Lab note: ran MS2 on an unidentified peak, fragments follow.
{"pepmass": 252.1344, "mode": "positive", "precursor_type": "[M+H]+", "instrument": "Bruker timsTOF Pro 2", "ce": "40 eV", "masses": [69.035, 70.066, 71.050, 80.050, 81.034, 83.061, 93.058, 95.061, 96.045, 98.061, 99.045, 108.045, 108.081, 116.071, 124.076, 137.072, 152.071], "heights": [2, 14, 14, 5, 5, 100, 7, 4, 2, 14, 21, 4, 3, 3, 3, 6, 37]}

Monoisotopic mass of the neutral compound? 251.1270
Write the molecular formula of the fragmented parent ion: C12H18N3O3+
Which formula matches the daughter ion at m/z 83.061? C4H7N2+
Top-ranked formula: C12H17N3O3
What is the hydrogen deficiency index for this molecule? 6
Any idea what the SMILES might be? Cc1cnn(CCC(=O)NC2CC(C(=O)O)C2)c1
